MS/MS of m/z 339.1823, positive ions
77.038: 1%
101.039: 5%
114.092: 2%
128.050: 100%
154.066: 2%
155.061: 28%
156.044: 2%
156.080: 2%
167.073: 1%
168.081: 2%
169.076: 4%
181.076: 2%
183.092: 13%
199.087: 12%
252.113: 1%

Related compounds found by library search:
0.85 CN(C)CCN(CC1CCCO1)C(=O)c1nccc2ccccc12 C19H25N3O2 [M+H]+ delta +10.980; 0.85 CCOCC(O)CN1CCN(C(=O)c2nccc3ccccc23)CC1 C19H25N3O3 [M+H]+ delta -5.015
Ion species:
[M+H]+
Candidate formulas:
C12H22N10S (+0.2 ppm), C19H22N4O2 (+2.2 ppm), C11H26N6O4S (+4.1 ppm); 38 CHNOPSFCl formulas within 10 ppm
Give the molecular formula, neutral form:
C19H22N4O2
Give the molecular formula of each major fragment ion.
199.087 C12H11N2O+; 183.092 C12H11N2+; 169.076 C11H9N2+; 155.061 C10H7N2+; 128.050 C9H6N+
Hydrogen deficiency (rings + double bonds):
11
Top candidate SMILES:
N#CCCN(CCN1CCOCC1)C(=O)c1nccc2ccccc12
Instrument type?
Bruker timsTOF Pro 2
Collision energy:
60 eV
Collision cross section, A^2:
180.1
